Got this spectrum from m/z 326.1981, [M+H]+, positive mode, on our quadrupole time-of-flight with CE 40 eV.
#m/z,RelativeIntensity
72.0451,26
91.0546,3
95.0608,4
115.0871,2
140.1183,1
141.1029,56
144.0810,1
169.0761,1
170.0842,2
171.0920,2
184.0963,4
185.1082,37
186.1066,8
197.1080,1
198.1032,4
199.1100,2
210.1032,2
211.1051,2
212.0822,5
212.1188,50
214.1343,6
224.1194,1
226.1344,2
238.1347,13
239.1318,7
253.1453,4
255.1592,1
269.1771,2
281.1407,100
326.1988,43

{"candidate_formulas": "C18H23N5O (+1.7 ppm), C15H24FN5O2 (-1.8 ppm), C17H28ClN3O (-3.9 ppm), C14H29ClFN3O2 (-7.4 ppm), C16H33Cl2NO (-9.5 ppm); 21 CHNOPSFCl formulas within 10 ppm", "formula": "C18H23N5O", "neutral_losses": "C2H7N (dimethylamine or ethylamine) to 281.1407", "groups": "urea; benzene ring; piperazine; pyrimidine", "smiles": "CN(C)C(=O)N1CCN(c2ccnc(Cc3ccccc3)n2)CC1"}
